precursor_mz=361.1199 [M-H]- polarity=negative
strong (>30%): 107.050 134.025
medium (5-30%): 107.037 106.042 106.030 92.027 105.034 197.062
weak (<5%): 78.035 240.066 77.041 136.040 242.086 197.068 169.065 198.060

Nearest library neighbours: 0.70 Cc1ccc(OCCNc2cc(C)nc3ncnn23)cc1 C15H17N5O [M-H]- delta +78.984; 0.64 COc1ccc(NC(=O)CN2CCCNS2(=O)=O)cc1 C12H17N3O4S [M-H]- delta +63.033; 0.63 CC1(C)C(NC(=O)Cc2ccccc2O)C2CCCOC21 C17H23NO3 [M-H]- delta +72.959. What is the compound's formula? C21H18N2O4. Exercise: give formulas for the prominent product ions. 134.025 C7H4NO2-; 107.050 C7H7O-; 106.042 C7H6O-; 106.030 C6H4NO-; 92.027 C6H4O-. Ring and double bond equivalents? 14. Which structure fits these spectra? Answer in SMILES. Cc1ccc(O)cc1C(=O)Nc1ccc(Oc2cccc(C(N)=O)c2)cc1. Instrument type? Bruker timsTOF Pro 2. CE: 60 eV. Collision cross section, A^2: 180.6.
